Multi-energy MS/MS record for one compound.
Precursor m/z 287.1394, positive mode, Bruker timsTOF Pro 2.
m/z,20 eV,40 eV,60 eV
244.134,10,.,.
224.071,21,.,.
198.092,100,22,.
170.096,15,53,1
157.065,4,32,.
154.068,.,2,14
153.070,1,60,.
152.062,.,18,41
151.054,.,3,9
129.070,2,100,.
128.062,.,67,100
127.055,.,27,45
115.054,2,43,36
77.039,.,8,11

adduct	[M+H]+
formula	C16H18N2O3
smiles	O=C(OCC)C1=C(C)NC(=O)NC1C=Cc1ccccc1
